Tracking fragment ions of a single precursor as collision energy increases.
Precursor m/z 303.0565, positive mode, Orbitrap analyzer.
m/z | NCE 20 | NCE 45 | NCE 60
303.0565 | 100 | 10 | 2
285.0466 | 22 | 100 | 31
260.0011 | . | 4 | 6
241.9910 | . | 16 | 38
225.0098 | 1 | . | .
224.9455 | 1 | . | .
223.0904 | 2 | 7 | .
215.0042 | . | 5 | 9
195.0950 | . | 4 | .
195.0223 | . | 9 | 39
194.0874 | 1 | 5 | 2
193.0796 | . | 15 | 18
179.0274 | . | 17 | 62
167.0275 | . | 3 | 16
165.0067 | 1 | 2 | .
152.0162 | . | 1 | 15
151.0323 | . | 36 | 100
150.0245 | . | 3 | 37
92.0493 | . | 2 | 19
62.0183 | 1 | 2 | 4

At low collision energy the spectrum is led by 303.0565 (C11H16N2O4PS+); at high energy, 151.0323 (C7H7N2S+) takes over.
Precursor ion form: [M+H]+. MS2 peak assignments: 285.0466 C11H14N2O3PS+; 241.9910 C8H7N2O3PS+; 193.0796 C10H13N2S+; 179.0274 C8H7N2OS+; 167.0275 C7H7N2OS+; 151.0323 C7H7N2S+; 150.0245 C7H6N2S+. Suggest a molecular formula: C11H15N2O4PS. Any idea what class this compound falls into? Thiazoles. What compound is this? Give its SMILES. CC(C)Cc1sc(N)nc1-c1ccc(P(=O)(O)O)o1.
